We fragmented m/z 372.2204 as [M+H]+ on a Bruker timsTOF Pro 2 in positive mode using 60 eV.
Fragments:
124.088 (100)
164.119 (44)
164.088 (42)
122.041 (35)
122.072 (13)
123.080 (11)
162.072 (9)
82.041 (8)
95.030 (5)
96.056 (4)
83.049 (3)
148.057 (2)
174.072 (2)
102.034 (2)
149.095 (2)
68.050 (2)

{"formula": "C20H26FN5O", "name": "1-(2-fluorophenyl)-N-(2-{5H,6H,7H,8H-[1,2,4]triazolo[4,3-a]pyridin-3-yl}propan-2-yl)pyrrolidine-3-carboxamide", "smiles": "c12nnc(C(C)(C)NC(=O)C3CCN(c4ccccc4F)C3)n1CCCC2"}
